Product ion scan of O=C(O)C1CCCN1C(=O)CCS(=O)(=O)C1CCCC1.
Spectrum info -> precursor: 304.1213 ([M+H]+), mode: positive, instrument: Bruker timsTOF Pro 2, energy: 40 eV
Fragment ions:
30-100%: [70.0662 [C4H8N+] 102.9855 [C3H3O2S+] 120.9962 [C3H5O3S+]]
5-30%: [74.9912 [C2H3OS+] 114.0554 [C5H8NO2+] 116.0716 [C5H10NO2+] 117.0382 [C5H9OS+] 124.0766 [C7H10NO+] 218.0482 [C8H12NO4S+]]
0-5%: [99.0270 [C5H7S+] 152.0705 [C8H10NO2+] 170.0822 [C8H12NO3+] 172.0434 [C7H10NO2S+]]
Collision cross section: 168.2
